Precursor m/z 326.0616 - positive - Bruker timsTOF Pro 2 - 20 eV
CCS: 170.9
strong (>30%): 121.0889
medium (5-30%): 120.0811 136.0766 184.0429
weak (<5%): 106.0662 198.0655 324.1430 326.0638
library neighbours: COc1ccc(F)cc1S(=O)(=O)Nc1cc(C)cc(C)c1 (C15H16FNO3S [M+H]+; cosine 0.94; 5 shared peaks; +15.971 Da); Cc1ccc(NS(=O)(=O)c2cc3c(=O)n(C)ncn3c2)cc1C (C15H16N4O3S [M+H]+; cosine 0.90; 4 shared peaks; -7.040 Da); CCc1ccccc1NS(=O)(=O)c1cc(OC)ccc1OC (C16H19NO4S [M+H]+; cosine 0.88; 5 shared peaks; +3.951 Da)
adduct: [M+H]+
formula: C15H16ClNO3S
smiles: COc1ccc(Cl)cc1S(=O)(=O)Nc1cccc(C)c1C
name: 5-chloro-N-(2,3-dimethylphenyl)-2-methoxybenzene-1-sulfonamide
